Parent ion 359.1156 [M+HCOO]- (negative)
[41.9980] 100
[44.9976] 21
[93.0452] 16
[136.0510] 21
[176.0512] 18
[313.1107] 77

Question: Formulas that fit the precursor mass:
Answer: C16H15FN4O2 (-1.6 ppm), C19H14N4O (+2.0 ppm), C15H19FO6 (+2.6 ppm), C9H12F2N10O (+3.3 ppm); 26 CHNOPSFCl formulas within 5 ppm
Question: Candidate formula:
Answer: C16H15FN4O2
Question: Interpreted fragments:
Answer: 313.1107 C16H14FN4O2-, 176.0512 C10H7FNO-, 136.0510 C6H6N3O-, 93.0452 C5H5N2-, 41.9980 CNO-
Question: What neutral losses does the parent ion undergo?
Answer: CH2O2 (formic acid from the adduct) to 313.1107
Question: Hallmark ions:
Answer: 41.9980 = cyanate
Question: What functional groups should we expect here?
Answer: lactam, urea, benzene ring, pyridine, aryl fluoride
Question: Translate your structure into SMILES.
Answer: O=C(Nc1ccccn1)NC1CC(=O)N(c2ccc(F)cc2)C1
Question: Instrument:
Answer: Orbitrap ID-X
Question: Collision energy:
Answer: NCE 15
